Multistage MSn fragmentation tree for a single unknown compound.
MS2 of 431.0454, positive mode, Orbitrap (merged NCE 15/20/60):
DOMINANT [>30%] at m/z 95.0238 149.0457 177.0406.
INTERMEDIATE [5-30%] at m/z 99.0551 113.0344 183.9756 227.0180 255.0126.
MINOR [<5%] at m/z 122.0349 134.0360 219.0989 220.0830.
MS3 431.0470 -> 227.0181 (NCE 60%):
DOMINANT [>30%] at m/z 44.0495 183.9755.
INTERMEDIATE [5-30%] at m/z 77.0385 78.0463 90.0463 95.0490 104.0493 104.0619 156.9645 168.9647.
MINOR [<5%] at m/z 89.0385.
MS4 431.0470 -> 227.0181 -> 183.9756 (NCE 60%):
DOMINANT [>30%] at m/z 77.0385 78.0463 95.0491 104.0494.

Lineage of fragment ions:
C17H16BrN6O3+ -(C8H4N4O3)-> C9H12BrN2+ -(C2H5N)-> C7H7BrN+
1. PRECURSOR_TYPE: [M+H]+
2. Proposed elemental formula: C17H15BrN6O3
3. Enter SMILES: c12ccnn1cnn(CC(=O)N1CCNC(=O)C1c1ccccc1Br)c2=O
